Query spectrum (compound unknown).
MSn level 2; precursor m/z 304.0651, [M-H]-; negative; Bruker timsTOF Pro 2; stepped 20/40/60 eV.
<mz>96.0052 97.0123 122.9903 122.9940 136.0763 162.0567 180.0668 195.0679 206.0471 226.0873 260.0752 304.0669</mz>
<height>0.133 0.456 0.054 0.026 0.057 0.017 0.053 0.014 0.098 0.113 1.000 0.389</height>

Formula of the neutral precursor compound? C15H15NO4S
Top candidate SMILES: COCc1cc(NC(=O)Cc2cccs2)cc(C(=O)O)c1
